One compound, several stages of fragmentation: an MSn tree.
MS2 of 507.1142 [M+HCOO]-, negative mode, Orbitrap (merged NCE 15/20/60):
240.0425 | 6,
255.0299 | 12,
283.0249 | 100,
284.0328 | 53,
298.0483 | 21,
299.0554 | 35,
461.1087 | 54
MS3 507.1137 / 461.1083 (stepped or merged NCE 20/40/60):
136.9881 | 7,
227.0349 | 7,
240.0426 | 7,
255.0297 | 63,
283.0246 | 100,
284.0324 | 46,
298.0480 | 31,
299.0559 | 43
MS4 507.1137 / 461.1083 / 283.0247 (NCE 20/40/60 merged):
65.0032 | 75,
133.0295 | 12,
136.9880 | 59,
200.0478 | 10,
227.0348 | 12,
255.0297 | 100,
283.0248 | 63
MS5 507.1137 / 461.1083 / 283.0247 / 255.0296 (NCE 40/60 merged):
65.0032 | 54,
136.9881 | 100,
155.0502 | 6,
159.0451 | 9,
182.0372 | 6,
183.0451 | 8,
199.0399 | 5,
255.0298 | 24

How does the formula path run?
C23H23O13-, minus CH2O2 gives C22H21O11-, minus C7H14O5 gives C15H7O6-, minus CO gives C14H7O5-
1. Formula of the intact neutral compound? C22H22O11
2. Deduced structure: COc1c(OC2OC(CO)C(O)C(O)C2O)cc2occ(-c3ccc(O)cc3)c(=O)c2c1O
3. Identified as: Tectoridin
4. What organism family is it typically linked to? Iridaceae
